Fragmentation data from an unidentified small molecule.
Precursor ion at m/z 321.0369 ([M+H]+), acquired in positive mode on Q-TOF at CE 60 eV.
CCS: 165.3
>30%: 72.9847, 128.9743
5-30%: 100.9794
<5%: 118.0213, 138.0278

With [M+H]+ as the ion type, we get M = 321.0369 - 1.0073 = 320.0296.
Taking C11H8ClF3N4O2 from the 95 candidates at 10 ppm (+2.6 ppm error, RDBE 8).
Interpretation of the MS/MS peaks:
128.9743 C5H2ClO2+, loss of C6H7F3N4
118.0213 C3H2F2N3+, loss of C8H7ClFNO2
100.9794 C4H2ClO+, loss of C7H7F3N4O
72.9847 C3H2Cl+, loss of C8H7F3N4O2
Candidate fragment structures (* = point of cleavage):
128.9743 *C(=O)c1ccc(Cl)o1
100.9794 *c1ccc(Cl)o1
Identified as O=C(c1ccc(Cl)o1)N1CCn2c(nnc2C(F)(F)F)C1 (molecular formula C11H8ClF3N4O2).
